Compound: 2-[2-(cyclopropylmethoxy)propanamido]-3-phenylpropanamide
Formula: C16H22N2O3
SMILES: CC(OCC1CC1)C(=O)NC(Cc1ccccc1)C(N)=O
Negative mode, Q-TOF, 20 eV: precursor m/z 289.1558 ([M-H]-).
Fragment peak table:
strong (>30%): 146.061 142.088
medium (5-30%): 289.155 70.031
CCS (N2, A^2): 171.2
